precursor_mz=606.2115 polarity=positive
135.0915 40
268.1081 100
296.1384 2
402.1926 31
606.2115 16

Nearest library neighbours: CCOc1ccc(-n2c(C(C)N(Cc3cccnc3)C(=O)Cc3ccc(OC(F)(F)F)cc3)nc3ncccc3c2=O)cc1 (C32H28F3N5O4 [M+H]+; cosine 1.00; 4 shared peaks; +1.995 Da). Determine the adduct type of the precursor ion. [M+H]+. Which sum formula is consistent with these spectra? C32H27F4N5O3. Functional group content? amide, benzene ring, pyridine, pyrimidine, trifluoromethyl, aryl fluoride. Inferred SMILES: c1c(CC(=O)N(Cc2cccnc2)C(C)c2nc3ncccc3c(=O)n2-c2ccc(OCC)cc2)ccc(F)c1C(F)(F)F. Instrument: Orbitrap ID-X. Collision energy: NCE 20.
